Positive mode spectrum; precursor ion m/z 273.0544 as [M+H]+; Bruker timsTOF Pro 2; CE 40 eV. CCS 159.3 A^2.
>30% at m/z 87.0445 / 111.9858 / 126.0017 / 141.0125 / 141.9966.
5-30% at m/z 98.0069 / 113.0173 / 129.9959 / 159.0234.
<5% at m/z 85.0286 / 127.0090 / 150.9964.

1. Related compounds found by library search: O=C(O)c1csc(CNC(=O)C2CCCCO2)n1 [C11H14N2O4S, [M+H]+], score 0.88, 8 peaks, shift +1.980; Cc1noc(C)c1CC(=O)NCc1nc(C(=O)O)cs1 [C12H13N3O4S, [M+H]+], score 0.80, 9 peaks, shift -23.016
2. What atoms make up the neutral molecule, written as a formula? C10H12N2O5S
3. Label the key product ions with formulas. 141.0125 C5H5N2OS+, 111.9858 C4H2NOS+, 87.0445 C4H7O2+
4. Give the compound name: 2-{[(1,4-dioxan-2-yl)formamido]methyl}-1,3-thiazole-4-carboxylic acid
5. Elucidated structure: O=C(O)c1csc(CNC(=O)C2COCCO2)n1
